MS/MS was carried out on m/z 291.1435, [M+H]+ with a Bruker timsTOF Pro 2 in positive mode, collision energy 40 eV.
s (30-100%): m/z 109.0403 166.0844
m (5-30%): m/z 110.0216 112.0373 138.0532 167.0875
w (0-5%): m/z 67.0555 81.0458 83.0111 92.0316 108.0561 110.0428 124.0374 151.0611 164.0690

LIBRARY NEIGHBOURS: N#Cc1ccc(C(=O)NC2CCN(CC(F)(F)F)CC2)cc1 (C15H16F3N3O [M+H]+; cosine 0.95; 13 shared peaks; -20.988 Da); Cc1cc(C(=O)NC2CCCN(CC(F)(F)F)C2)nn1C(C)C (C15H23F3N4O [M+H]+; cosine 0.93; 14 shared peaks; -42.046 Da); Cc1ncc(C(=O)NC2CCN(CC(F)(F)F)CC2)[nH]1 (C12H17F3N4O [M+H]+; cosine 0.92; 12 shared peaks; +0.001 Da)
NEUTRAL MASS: 290.1354
CANDIDATE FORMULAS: C12H17F3N4O (+2.7 ppm), C14H26O2S2 (-4.1 ppm), C17H22O2S (+7.5 ppm); 21 CHNOPSFCl formulas within 10 ppm
FORMULA: C12H17F3N4O
RDBE: 5
GROUPS: amide, tertiary amine, piperidine, imidazole, trifluoromethyl
SMILES: Cn1cnc(C(=O)NC2CCN(CC(F)(F)F)CC2)c1
